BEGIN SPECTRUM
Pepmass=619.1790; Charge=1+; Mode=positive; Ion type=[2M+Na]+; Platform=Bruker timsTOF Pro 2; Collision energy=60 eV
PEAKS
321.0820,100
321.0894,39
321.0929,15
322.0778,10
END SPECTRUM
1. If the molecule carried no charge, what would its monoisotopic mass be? 298.0954
2. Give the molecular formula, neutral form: C16H14N2O4
